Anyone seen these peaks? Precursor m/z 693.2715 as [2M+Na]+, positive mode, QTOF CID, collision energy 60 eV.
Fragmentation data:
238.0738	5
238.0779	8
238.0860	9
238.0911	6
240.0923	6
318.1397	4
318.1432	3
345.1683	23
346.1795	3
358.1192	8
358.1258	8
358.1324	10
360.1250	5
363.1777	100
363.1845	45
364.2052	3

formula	C17H22ClN3O2
rdbe	8
name	N-[1-(4-chlorophenyl)-2-hydroxyethyl]-N,3-dimethyl-1-(propan-2-yl)-1H-pyrazole-4-carboxamide
smiles	Cc1nn(C(C)C)cc1C(=O)N(C)C(CO)c1ccc(Cl)cc1
